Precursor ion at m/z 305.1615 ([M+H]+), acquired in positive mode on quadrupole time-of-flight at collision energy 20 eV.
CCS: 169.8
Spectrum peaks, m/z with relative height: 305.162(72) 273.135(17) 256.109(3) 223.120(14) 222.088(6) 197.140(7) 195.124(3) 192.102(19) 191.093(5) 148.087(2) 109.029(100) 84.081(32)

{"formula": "C15H20N4O3", "smiles": "C(=O)(c1ccoc1C)N1CCCCC1c1nc(COC)n[nH]1"}
